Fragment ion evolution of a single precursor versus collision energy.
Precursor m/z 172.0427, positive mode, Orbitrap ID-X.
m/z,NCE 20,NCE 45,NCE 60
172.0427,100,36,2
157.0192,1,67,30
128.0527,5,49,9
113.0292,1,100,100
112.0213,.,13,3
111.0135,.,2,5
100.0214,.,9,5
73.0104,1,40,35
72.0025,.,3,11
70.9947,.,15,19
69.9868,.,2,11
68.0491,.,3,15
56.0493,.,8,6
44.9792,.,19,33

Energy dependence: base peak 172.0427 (C7H10NO2S+) at low CE -> 113.0292 (C5H7NS+) at high CE.
Q: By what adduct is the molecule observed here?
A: [M+H]+
Q: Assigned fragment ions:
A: 157.0192 C6H7NO2S+, 128.0527 C6H10NS+, 113.0292 C5H7NS+, 112.0213 C5H6NS+
Q: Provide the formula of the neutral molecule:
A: C7H9NO2S
Q: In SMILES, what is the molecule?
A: CCc1nc(C)c(C(=O)O)s1
